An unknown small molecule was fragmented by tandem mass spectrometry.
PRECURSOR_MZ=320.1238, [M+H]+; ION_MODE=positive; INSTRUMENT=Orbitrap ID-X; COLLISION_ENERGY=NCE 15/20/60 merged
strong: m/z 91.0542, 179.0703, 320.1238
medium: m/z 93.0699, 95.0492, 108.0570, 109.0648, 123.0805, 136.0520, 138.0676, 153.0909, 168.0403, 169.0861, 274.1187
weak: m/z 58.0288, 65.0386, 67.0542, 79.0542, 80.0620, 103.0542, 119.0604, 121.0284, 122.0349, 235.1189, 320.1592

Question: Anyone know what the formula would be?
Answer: C15H17N3O5
Question: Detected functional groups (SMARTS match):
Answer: carboxylic acid, amide, methoxy, benzene ring, pyrazole
Question: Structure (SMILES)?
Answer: COc1cc(C(=O)Nc2cnn(CC(=O)O)c2)cc(OC)c1C
